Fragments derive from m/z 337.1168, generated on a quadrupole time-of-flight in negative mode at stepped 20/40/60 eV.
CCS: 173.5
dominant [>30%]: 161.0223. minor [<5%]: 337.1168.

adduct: [M-H]-
neutral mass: 338.1242
precursor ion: C17H16F3N2O2-
fragments: 161.0223 C7H4F3O-
formula: C17H17F3N2O2
rdbe: 9
groups: amide; benzene ring; pyridine; trifluoromethyl
smiles: CC(Oc1ccccc1C(F)(F)F)C(=O)NC(C)c1ccncc1
